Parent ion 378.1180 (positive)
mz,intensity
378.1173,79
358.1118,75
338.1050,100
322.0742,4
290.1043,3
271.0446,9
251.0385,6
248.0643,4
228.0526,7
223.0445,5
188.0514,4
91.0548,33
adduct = [M+H]+
formula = C17H14F3N5O2
fragments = 358.1118 C17H14F2N5O2+, 338.1050 C17H13FN5O2+, 322.0742 C16H9FN5O2+, 271.0446 C10H6F3N4O2+, 251.0385 C10H5F2N4O2+
rdbe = 12
smiles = COc1ccc(-n2ncc(C(=O)Nc3cccc(C)c3)c2C(F)(F)F)nn1
instrument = Bruker timsTOF Pro 2
collision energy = stepped 20/40/60 eV
ccs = 186.1
